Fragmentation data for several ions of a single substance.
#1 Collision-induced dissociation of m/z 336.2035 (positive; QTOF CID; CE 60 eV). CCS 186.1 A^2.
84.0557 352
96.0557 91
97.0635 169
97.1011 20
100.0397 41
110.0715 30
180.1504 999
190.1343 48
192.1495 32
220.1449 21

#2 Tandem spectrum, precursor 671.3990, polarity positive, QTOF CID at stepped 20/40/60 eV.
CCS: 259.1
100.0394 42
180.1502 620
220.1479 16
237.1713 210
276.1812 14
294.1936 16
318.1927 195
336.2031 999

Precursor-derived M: 335.1962 from 336.2035 as [M+H]+; 335.1959 from 671.3990 as [2M+H]+.
So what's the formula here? C16H25N5O3
Annotate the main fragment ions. from the [2M+H]+ precursor, 336.2031 C16H26N5O3+, 318.1927 C16H24N5O2+, 237.1713 C12H21N4O+, 180.1502 C10H18N3+, 100.0394 C4H6NO2+
Top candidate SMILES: CC(=O)NCC(=O)NCC(=O)Nc1cc(CC2CCCCC2)n[nH]1
Name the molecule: N-({[3-(cyclohexylmethyl)-1H-pyrazol-5-yl]carbamoyl}methyl)-2-acetamidoacetamide
